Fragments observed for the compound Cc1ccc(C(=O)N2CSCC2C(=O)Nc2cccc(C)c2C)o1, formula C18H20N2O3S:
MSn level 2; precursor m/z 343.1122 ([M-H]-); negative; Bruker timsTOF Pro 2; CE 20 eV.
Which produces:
strong (>30%): 206.064 [C11H12NOS-] 343.113 [C18H19N2O3S-]
medium (5-30%): 141.002 150.056 [C8H8NO2-] 164.035 [C8H6NO3-] 168.013 [C7H6NO2S-] 228.103 297.125 [C17H17N2O3-]
Ion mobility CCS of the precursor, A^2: 184.0
